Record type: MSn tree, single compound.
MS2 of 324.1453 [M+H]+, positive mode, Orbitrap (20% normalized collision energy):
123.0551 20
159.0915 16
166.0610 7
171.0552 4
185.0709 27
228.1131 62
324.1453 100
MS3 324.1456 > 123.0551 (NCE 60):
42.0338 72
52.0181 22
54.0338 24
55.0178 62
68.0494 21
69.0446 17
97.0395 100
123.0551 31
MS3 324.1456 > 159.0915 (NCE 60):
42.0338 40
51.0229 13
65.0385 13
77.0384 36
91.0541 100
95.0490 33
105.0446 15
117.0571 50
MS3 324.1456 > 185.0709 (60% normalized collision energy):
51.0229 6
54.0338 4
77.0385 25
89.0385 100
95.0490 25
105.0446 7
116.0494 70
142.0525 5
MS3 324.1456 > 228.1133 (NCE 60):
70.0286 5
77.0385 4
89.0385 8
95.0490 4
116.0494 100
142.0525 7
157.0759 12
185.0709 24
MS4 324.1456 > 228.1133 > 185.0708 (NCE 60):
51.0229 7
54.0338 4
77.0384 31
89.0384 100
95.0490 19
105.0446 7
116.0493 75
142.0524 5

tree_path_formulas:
C17H18N5O2+ -(C11H11N3O)-> C6H7N2O+
C17H18N5O2+ -(C7H7N3O2)-> C10H11N2+
C17H18N5O2+ -(C6H9N3O)-> C11H9N2O+
C17H18N5O2+ -(C4H4N2O)-> C13H14N3O+ -(C2H5N)-> C11H9N2O+
1. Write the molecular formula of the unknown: C17H17N5O2
2. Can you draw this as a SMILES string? Cn1nc(-c2ccccc2)cc1C(=O)NCCn1ncccc1=O
